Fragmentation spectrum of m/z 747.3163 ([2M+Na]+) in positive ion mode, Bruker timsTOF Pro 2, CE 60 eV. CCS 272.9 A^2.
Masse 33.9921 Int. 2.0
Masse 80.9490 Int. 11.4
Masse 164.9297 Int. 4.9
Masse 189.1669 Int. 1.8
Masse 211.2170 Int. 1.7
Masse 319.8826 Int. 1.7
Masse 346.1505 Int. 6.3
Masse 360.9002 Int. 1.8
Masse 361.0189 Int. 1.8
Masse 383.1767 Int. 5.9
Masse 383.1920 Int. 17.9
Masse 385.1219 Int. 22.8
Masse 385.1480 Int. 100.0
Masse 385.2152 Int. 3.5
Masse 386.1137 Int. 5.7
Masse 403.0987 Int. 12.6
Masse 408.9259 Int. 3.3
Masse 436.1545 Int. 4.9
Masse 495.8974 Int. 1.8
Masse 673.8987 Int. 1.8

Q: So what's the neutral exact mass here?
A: 362.1630
Q: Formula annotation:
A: C22H22N2O3
Q: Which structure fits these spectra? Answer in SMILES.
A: CNC(=O)c1ccc(NC(=O)C(C)c2ccc3cc(OC)ccc3c2)cc1
